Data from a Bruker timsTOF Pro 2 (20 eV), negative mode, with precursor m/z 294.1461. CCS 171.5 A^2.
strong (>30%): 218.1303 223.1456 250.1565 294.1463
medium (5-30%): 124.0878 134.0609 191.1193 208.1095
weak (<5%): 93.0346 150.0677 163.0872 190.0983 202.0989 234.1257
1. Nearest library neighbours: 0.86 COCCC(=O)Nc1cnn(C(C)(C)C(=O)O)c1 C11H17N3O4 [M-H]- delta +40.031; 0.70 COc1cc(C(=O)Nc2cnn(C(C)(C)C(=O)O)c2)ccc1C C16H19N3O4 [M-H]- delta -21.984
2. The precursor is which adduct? [M-H]-
3. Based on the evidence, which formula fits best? C14H21N3O4
4. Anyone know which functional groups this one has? carboxylic acid, amide, methoxy, pyrazole
5. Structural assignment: COC1(CC(=O)Nc2cnn(C(C)(C)C(=O)O)c2)CCC1
